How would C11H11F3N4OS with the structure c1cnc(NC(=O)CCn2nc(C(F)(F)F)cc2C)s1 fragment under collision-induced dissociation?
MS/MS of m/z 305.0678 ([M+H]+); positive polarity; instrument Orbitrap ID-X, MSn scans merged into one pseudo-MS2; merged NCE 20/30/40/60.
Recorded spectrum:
strong (>30%): 101.0167 155.0272
medium (5-30%): 55.0177 56.9793 58.9949 113.0167 137.0167 205.0583
weak (<5%): 74.0058 86.0058 305.0677
